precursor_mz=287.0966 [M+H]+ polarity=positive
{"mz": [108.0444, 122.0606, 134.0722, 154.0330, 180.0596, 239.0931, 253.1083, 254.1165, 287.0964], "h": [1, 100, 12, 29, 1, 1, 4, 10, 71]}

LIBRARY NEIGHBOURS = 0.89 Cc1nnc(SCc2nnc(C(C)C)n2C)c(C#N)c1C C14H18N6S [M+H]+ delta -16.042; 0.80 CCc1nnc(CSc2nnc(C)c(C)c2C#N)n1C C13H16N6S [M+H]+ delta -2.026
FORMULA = C14H14N4OS
SMILES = COc1ccc(CSc2nnc(C)c(C)c2C#N)cn1
INSTRUMENT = Bruker timsTOF Pro 2
COLLISION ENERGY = 20 eV
CCS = 169.6
